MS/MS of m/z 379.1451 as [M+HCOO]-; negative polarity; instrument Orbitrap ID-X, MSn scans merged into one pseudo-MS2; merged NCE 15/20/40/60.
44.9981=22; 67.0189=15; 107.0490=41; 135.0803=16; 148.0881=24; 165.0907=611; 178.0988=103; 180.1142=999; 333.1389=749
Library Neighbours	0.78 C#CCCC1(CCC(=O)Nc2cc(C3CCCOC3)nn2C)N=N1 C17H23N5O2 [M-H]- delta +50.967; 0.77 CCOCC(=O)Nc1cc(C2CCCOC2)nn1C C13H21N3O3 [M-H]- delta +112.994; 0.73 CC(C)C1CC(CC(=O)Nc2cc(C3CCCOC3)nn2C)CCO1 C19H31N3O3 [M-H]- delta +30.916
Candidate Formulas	C16H22N4O2S (+1.6 ppm), C15H24ClFN2O3 (+2.8 ppm), C15H27ClN2O2S (-3.8 ppm), C11H23ClN8S (+4.2 ppm), C13H21ClF2N6 (-4.6 ppm); 24 CHNOPSFCl formulas within 5 ppm
Formula	C16H22N4O2S
Fragments	333.1389 C16H21N4O2S-, 180.1142 C9H14N3O-, 178.0988 C9H12N3O-, 165.0907 C8H11N3O-, 107.0490 C5H5N3-
Smiles	c1csc(C(C)NC(=O)Nc2cc(C3CCCOC3)nn2C)c1
